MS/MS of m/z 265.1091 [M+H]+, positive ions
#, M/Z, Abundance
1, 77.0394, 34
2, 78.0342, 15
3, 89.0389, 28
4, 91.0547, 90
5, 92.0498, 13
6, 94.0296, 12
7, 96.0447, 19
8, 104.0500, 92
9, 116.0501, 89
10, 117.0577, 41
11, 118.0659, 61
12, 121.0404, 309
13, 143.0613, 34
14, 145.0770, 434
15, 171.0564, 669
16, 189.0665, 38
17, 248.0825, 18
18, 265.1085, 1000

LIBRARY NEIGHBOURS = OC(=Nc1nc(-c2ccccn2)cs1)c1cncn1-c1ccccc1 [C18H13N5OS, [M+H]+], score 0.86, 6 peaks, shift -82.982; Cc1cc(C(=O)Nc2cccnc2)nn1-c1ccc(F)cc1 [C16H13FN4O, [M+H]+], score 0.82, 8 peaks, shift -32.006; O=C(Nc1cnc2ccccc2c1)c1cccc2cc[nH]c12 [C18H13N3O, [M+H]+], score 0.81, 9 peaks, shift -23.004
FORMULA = C15H12N4O
FRAGMENTS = 171.0564 C10H7N2O+, 145.0770 C9H9N2+, 143.0613 C9H7N2+, 121.0404 C6H5N2O+, 77.0394 C6H5+
SMILES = O=C(Nc1cccnc1)c1cn(-c2ccccc2)cn1
INSTRUMENT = Bruker timsTOF Pro 2
COLLISION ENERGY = stepped 20/40/60 eV
CCS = 165.8
